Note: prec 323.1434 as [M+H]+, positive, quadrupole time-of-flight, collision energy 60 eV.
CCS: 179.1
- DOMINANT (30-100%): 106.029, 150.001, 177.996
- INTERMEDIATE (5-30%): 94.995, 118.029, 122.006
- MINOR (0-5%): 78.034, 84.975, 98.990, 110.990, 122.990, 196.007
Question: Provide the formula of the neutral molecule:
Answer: C16H22N2O3S
Question: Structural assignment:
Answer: CCOC(CCNC(=O)c1csc(-c2ccoc2)n1)C(C)C
Question: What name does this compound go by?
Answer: N-(3-ethoxy-4-methylpentyl)-2-(furan-3-yl)-1,3-thiazole-4-carboxamide
